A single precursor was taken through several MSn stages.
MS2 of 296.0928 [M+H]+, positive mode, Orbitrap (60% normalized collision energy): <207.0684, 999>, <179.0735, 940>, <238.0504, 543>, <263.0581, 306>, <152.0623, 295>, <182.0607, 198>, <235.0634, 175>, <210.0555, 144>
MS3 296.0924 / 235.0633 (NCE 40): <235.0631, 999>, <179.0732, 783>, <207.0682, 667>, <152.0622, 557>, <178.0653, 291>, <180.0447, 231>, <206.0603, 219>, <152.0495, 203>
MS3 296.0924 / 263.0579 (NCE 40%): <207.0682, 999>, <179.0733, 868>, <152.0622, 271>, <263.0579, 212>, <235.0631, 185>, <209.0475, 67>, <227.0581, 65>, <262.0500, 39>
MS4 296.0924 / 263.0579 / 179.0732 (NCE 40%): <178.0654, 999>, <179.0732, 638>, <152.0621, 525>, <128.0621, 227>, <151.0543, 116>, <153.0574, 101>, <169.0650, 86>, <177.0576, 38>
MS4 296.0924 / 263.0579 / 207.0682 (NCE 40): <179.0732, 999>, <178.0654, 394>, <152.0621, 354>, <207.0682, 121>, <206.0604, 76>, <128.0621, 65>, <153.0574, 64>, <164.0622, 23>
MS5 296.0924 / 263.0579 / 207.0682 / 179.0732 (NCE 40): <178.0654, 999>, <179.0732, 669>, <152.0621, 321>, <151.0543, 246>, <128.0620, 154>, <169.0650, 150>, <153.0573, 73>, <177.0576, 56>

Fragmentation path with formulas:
C17H14NO4+, minus C2H5O2 gives C15H9NO2+
C17H14NO4+, minus CH5O gives C16H9NO3+, minus C2O2 gives C14H9NO+, minus CO gives C13H9N+
formula	C17H13NO4
np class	Alkaloids / Tyrosine alkaloids / Aporphine alkaloids
smiles	COc1c(OC)c(O)c2c3c(cc4ccccc42)NC(=O)c13
name	Piperolactam D
